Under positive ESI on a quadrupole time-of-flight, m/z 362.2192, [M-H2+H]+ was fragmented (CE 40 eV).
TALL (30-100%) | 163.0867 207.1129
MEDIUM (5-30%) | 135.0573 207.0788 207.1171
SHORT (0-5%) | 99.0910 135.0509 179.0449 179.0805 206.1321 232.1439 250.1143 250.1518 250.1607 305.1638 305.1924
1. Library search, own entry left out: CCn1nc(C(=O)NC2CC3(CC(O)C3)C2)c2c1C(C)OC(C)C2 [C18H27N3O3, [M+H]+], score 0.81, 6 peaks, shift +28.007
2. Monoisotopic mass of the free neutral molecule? 363.2270
3. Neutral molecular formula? C18H29N5O3
4. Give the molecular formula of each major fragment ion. 305.1638 C15H21N4O3+; 207.1129 C11H15N2O2+; 163.0867 C9H11N2O+; 135.0573 C7H7N2O+; 99.0910 C5H11N2+
5. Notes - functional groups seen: amide, tertiary amine, piperazine, pyrazole
6. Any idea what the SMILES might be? CCn1nc(C(=O)N2CCN(CC(=O)NC)CC2)c2c1C(C)OC(C)C2
